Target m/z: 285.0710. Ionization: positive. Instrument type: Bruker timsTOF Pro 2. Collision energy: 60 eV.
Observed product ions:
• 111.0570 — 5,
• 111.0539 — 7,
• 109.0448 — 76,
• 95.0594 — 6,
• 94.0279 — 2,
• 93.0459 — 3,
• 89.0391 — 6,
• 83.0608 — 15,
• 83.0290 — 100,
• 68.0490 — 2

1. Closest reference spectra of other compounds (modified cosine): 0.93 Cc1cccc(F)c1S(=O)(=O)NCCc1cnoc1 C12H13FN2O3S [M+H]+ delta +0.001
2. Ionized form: [M+H]+
3. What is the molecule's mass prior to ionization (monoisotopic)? 284.0631
4. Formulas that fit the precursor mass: C12H13FN2O3S (+2.2 ppm), C11H12N2O7 (-2.6 ppm), C11H18ClFO3S (-4.2 ppm), C14H11F3O3 (-8.1 ppm), C10H13ClN6S (+9.3 ppm); 46 CHNOPSFCl formulas within 10 ppm
5. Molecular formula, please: C12H13FN2O3S
6. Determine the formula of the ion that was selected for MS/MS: C12H14FN2O3S+
7. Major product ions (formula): 111.0539 C5H7N2O+; 109.0448 C7H6F+; 83.0608 C4H7N2+
8. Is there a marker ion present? 109.0448 = fluorobenzyl
9. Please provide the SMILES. Cc1cc(F)cc(S(=O)(=O)NCCc2cnoc2)c1
